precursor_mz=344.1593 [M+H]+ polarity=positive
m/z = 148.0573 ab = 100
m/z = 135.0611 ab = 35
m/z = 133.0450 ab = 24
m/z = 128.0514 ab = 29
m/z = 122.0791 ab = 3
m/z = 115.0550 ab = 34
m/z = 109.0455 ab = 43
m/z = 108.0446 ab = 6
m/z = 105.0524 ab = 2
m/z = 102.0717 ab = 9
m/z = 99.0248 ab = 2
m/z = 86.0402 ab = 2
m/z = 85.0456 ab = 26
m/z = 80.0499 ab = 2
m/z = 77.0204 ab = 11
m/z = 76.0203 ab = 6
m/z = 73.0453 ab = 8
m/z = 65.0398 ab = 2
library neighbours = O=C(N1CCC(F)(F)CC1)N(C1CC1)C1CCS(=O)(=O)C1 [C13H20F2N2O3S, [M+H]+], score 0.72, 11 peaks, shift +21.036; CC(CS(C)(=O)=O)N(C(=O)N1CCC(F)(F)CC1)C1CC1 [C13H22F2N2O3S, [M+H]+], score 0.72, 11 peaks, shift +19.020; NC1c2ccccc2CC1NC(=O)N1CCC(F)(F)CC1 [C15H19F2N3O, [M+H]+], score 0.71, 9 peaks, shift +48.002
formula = C16H20F3N3O2
fragments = 148.0573 C6H8F2NO+, 133.0450 C9H6F+, 115.0550 C6H8FO+, 85.0456 C5H6F+, 77.0204 C3H3F2+
smiles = NC(=O)C(CNC(=O)N1CCC(F)(F)CC1)Cc1ccc(F)cc1
instrument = Bruker timsTOF Pro 2
collision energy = 60 eV
ccs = 179.1
